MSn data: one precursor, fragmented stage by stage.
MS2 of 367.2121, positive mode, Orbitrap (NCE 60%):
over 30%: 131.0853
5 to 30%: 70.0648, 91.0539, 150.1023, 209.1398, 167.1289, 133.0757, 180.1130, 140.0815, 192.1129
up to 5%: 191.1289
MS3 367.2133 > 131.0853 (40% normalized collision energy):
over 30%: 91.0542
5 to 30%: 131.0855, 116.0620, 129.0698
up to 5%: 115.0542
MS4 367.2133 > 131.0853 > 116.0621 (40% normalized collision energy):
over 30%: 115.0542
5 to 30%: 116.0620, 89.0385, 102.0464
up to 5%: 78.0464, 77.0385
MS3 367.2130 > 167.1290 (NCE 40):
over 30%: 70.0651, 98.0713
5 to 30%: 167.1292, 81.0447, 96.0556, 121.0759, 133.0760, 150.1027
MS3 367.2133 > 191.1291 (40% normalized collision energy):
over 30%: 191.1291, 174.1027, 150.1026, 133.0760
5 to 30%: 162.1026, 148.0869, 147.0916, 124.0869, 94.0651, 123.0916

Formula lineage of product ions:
C21H27N4O2+ -(C11H16N4O2)-> C10H11+ -(CH3)-> C9H8+
C21H27N4O2+ -(C13H12O2)-> C8H15N4+
C21H27N4O2+ -(C11H12O2)-> C10H15N4+
What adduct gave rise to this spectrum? [M+H]+. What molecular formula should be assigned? C21H26N4O2. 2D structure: CC(=O)Nc1cn[nH]c1C1CCCN(C(=O)C2CCCc3ccccc32)C1. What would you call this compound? N-{3-[1-(1,2,3,4-tetrahydronaphthalene-1-carbonyl)piperidin-3-yl]-1H-pyrazol-4-yl}acetamide.
